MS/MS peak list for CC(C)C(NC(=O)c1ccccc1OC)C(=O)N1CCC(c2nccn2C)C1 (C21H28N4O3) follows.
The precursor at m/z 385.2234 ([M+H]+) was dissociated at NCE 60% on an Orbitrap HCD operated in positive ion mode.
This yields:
135.044 100 C8H7O2+
152.118 27 C8H14N3+
123.091 20 C7H11N2+
95.060 6 C5H7N2+
83.060 5 C4H7N2+
121.075 3 C7H9N2+
95.049 2 C6H7O+
